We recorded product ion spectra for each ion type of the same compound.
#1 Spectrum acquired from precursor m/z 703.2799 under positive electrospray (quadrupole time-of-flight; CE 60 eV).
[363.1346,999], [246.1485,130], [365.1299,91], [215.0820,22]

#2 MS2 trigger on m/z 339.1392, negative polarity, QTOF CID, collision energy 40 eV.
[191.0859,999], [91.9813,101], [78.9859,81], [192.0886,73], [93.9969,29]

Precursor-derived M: 340.1453 from 703.2799 as [2M+Na]+; 340.1465 from 339.1392 as [M-H]-.
What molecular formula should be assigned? C16H24N2O4S
What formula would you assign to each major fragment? from the [M-H]- precursor, 191.0859 C7H15N2O2S-, 91.9813 CH2NO2S-, 78.9859 CH3O2S-
2D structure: O=S(C)(=O)NCC1CCCCN1C(=O)Cc1ccccc1OC
What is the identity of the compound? N-({1-[2-(2-methoxyphenyl)acetyl]piperidin-2-yl}methyl)methanesulfonamide
